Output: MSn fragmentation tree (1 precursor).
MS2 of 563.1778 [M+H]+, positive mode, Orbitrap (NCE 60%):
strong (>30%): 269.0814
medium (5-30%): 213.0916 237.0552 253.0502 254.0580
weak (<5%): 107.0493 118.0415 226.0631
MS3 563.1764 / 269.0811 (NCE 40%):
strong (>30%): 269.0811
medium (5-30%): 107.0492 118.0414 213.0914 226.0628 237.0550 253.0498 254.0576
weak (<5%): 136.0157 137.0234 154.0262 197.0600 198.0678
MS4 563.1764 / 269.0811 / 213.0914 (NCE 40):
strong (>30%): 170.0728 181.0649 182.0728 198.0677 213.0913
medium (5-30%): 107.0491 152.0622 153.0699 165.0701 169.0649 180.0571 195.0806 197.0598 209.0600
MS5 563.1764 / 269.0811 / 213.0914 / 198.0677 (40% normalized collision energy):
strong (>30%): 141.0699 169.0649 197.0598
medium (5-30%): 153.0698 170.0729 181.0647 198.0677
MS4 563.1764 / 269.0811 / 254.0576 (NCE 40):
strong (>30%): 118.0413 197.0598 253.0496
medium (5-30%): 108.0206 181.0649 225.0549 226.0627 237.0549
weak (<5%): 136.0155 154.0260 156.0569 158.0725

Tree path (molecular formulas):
C27H31O13+, minus C11H18O9 gives C16H13O4+, minus C2O2 gives C14H13O2+, minus CH3 gives C13H10O2+
C27H31O13+, minus C11H18O9 gives C16H13O4+, minus CH3 gives C15H10O4+
Molecular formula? C27H30O13. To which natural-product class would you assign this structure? Shikimates and Phenylpropanoids; Isoflavonoids; Isoflavones. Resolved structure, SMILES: COc1ccc(-c2coc3cc(OC4OC(CO)C(O)C(O)C4OC4OCC(O)(CO)C4O)ccc3c2=O)cc1. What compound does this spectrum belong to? Glycyroside.
